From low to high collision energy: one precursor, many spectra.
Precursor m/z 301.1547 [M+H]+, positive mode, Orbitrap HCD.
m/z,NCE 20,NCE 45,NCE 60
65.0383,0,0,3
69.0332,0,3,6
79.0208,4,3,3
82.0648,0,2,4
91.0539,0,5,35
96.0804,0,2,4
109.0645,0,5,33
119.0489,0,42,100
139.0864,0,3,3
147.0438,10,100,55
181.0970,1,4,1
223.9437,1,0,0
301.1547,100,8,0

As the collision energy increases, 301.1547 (C17H21N2O3+) gives way to 119.0489 (C8H7O+) as the dominant ion.
FRAGMENTS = 147.0438 C9H7O2+; 119.0489 C8H7O+; 109.0645 C7H9O+; 91.0539 C7H7+
FORMULA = C17H20N2O3
SMILES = O=C1CC2(CCN(C(=O)c3ccc4c(c3)COC4)CC2)CN1
